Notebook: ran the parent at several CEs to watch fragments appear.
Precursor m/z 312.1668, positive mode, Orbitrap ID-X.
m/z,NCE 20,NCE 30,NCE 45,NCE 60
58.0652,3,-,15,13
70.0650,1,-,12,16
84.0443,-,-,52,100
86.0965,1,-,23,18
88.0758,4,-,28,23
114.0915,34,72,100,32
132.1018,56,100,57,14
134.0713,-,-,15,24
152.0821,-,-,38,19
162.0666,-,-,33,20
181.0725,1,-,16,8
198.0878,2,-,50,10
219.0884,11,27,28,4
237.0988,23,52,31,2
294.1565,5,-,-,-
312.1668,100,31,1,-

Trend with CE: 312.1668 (C13H22N5O4+) dominant early, 84.0443 (C4H6NO+) dominant late.
{"adduct": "[M+H]+", "fragments": "237.0988 C10H13N4O3+, 219.0884 C10H11N4O2+, 181.0725 C7H9N4O2+, 132.1018 C6H14NO2+, 114.0915 C6H12NO+, 88.0758 C4H10NO+, 86.0965 C5H12N+, 84.0443 C4H6NO+", "formula": "C13H21N5O4", "smiles": "CN(CCO)CC(O)Cn1cnc2c1c(=O)n(C)c(=O)n2C", "name": "Xanthinol"}
